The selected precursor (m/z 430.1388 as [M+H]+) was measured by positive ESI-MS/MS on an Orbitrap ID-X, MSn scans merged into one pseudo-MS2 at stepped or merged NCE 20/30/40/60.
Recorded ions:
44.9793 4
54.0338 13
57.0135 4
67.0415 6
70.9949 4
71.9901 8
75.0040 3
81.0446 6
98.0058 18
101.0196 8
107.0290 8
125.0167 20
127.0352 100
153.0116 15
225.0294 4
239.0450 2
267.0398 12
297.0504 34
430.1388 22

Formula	C22H21F2N3O2S
Smiles	c1(F)cccc(F)c1Cn1c(CO)cnc1SCC(=O)N1CCCc2ccccc21
